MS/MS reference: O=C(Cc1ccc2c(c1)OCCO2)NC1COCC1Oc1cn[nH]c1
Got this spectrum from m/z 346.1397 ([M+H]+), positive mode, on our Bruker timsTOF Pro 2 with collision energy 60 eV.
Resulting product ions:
> 30 %:
123.044 [C7H7O2+] 149.060 [C9H9O2+]
5–30 %:
77.039 [C6H5+] 85.040 [C3H5N2O+] 91.055 [C7H7+] 93.070 [C7H9+] 105.034 [C7H5O+] 121.065 [C8H9O+] 131.050 [C9H7O+]
≤ 5 %:
97.040 [C4H5N2O+] 103.055 [C8H7+]
Collision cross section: 175.6
